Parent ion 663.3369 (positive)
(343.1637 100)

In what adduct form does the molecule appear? [2M+Na]+. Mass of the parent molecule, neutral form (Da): 320.1736. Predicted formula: C17H24N2O4. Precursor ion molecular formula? C34H48N4NaO8+. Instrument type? Bruker timsTOF Pro 2. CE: 20/40/60 eV combined. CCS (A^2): 252.3.
